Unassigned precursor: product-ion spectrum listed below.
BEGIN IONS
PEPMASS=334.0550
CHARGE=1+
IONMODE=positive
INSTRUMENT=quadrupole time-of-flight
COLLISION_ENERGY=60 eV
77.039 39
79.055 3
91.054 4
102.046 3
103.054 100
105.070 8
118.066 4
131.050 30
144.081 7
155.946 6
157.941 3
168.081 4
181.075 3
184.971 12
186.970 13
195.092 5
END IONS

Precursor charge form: [M+H]+. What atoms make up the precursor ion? C15H17BrN3O+. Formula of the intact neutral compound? C15H16BrN3O. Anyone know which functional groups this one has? amide, aniline nitrogen, benzene ring, pyridine, aryl bromide. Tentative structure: CNC(=O)c1cccc(CCNc2ccc(Br)cn2)c1.
